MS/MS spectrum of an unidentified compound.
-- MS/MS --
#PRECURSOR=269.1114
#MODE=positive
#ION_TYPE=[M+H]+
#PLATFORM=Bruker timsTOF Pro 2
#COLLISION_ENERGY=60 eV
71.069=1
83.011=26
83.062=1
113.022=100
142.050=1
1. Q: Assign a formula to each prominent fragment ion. 113.022 C3H4F3O+, 83.011 C2H2F3+
2. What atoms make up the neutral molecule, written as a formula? C10H15F3N2O3
3. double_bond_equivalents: 3
4. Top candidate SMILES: CC1C(=O)NCCCN1C(=O)COCC(F)(F)F
